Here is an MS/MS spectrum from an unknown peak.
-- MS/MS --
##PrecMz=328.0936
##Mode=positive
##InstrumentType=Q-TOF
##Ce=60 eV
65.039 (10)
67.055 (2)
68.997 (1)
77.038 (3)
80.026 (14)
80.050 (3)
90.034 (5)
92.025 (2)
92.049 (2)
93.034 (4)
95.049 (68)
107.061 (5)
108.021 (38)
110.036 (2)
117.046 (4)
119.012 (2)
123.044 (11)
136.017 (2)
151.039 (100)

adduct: [M+H]+
formula: C16H13N3O5
smiles: COc1ccc(C(=O)Nc2cccc(-c3noc(=O)[nH]3)c2)c(O)c1
